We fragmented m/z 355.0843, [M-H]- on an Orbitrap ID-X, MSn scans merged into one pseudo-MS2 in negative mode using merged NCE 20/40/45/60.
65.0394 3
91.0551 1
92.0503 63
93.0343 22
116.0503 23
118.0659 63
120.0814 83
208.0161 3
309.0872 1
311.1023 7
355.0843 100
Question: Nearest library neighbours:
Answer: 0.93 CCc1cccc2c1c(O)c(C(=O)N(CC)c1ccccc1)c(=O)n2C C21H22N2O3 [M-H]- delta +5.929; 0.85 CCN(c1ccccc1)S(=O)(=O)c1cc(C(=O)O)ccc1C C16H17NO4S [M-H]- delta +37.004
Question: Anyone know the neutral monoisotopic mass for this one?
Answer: 356.0928
Question: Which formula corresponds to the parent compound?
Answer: C19H17ClN2O3
Question: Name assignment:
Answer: Laquinimod
Question: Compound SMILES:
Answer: CCN(C(=O)c1c(O)c2c(Cl)cccc2n(C)c1=O)c1ccccc1
